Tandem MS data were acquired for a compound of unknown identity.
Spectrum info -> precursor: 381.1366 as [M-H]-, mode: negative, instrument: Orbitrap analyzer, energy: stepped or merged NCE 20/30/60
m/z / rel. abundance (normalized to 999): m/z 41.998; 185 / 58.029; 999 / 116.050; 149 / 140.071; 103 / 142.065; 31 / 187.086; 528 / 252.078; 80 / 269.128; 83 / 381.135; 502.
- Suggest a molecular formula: C22H23ClN2O2
- Proposed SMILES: O=C(CCc1c[nH]c2ccccc12)N1CCC(O)(c2ccc(Cl)cc2)CC1
